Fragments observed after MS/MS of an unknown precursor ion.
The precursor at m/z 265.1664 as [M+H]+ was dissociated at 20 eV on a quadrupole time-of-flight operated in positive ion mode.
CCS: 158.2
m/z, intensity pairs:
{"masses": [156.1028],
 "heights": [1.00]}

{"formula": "C13H20N4O2", "name": "1-[(2S)-2-[(4-cyclopropyl-1H-1,2,3-triazol-1-yl)methyl]pyrrolidin-1-yl]-2-methoxyethan-1-one", "smiles": "COCC(=O)N1CCCC1Cn1cc(C2CC2)nn1"}
